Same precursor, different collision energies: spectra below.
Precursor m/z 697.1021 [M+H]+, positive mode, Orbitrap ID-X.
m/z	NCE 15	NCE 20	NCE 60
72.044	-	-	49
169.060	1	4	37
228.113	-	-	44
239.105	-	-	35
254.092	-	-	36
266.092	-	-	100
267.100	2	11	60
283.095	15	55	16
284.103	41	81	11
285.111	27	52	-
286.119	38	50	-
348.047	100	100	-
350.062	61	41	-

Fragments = 350.062 C15H16N3O3S2+; 266.092 C15H12N3O2+; 254.092 C14H12N3O2+; 169.060 C7H9N2O3+; 72.044 C3H6NO+
Formula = C30H28N6O6S4
Class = Indoles and derivatives
Name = Chaetocin
Smiles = CN1C(=O)C23CC4(C56CC78SSC(CO)(C(=O)N7C5Nc5ccccc56)N(C)C8=O)c5ccccc5NC4N2C(=O)C1(CO)SS3
Main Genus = Chaetomium
